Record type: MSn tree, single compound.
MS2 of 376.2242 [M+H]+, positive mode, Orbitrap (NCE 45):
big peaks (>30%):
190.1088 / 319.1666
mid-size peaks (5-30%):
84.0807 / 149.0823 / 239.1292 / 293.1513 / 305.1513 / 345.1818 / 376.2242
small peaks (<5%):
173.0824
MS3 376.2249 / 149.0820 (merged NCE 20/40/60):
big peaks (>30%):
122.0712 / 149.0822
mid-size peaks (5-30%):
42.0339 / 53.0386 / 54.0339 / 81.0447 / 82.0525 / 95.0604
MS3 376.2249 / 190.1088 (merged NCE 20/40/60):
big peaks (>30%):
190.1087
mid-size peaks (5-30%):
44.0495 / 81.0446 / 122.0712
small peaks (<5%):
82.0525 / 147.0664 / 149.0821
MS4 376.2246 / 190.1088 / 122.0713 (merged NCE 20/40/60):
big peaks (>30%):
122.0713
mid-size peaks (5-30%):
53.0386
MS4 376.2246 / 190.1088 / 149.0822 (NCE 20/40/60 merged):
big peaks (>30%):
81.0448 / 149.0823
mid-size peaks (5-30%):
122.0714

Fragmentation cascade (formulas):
C21H26N7+, minus C12H14N2 gives C9H12N5+, minus C2H3N gives C7H9N4+
FORMULA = C21H25N7
CLASS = Diazinanes / Piperazines
SMILES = c1c(Nc2cc(N3CCN(C)CC3)nc(C=Cc3ccccc3)n2)n[nH]c1C
